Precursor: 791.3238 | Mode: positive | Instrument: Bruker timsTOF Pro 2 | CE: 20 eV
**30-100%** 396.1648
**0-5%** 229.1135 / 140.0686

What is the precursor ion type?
[2M+H]+
Neutral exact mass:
395.1569
Formula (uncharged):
C18H20F3N5O2
Any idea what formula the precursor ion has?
C36H41F6N10O4+
Groups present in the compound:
amide; tertiary amine; benzene ring; morpholine; trifluoromethyl
What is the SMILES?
O=C(C1COCCN1CC(F)(F)F)N1CCn2c(nnc2-c2ccccc2)C1
